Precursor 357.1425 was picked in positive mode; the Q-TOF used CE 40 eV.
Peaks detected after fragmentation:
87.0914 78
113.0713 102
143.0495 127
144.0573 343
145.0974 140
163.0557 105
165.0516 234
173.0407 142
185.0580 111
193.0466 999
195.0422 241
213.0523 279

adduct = [M+H]+
formula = C17H19F3N2O3
groups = amide, alcohol, benzene ring, piperazine, trifluoromethyl
smiles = O=C(CO)N1CCN(C(=O)C2CC2c2ccccc2C(F)(F)F)CC1
name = 2-hydroxy-1-(4-{2-[2-(trifluoromethyl)phenyl]cyclopropanecarbonyl}piperazin-1-yl)ethan-1-one
